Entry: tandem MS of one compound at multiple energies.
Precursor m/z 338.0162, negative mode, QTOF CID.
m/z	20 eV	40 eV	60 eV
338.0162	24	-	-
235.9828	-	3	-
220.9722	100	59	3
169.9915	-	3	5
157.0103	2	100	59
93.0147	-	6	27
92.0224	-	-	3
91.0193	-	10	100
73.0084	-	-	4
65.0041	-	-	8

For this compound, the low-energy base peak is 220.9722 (C7H3F2O4S-) and the high-energy base peak is 91.0193 (C6H3O-).
Question: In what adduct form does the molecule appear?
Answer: [M-H]-
Question: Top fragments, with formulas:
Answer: 220.9722 C7H3F2O4S-; 157.0103 C7H3F2O2-; 93.0147 C6H2F-; 91.0193 C6H3O-
Question: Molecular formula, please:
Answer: C11H11F2NO7S
Question: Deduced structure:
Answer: CC(O)C(NS(=O)(=O)c1ccc2c(c1)OC(F)(F)O2)C(=O)O
Question: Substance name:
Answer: (2S,3S)-2-(2,2-difluoro-1,3-dioxaindane-5-sulfonamido)-3-hydroxybutanoic acid
